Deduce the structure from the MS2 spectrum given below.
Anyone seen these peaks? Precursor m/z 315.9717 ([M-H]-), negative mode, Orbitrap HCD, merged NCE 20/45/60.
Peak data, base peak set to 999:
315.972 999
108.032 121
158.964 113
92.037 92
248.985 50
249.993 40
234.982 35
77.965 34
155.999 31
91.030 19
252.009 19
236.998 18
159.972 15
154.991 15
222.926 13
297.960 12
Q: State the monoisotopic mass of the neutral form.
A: 316.9793
Q: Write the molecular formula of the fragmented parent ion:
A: C11H8Cl2N3O2S-
Q: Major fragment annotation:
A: 234.982 C11H5Cl2N2-; 158.964 C6H3Cl2N-; 92.037 C5H4N2-
Q: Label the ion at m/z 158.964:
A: C6H3Cl2N-
Q: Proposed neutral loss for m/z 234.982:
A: H3NO2S
Q: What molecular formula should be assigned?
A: C11H9Cl2N3O2S
Q: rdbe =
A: 8
Q: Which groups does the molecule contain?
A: aniline nitrogen, sulfonamide, benzene ring, pyridine, aryl chloride
Q: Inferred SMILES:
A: NS(=O)(=O)c1cnccc1Nc1ccc(Cl)c(Cl)c1
